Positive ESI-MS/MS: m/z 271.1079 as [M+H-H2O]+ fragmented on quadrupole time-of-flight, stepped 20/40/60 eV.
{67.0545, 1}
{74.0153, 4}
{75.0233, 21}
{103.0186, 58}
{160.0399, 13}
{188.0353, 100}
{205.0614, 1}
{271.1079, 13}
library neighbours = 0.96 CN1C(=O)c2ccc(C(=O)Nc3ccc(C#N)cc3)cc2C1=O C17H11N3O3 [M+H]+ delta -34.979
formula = C15H16N2O4
fragments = 188.0353 C10H6NO3+; 160.0399 C9H6NO2+; 103.0186 C7H3O+; 75.0233 C6H3+; 74.0153 C6H2+
smiles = CN1C(=O)c2ccc(C(=O)NC3CC(C)(O)C3)cc2C1=O
